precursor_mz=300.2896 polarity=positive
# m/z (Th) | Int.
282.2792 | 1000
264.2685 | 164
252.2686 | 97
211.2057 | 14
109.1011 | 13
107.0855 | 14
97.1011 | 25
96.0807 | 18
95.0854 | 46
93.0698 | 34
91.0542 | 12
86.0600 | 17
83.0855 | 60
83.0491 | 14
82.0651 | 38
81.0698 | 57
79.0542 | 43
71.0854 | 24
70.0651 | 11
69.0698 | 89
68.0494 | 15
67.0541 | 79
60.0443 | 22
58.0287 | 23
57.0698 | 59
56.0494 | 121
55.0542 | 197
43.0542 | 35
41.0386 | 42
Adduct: [M+H]+
Formula: C18H37NO2
Diagnostic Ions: 264.2685 = d18:1 sphingoid base, 57.0698 = butyl cation
Class: Amines
Np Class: Fatty acids; Sphingolipids; Sphingoid bases
Smiles: CCCCCCCCCCCCCC=CC(O)C(N)CO
Name: sphingosine
Reported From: Homo sapiens
Instrument: Orbitrap ID-X, MSn scans merged into one pseudo-MS2
Collision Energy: merged NCE 15/20/40/60
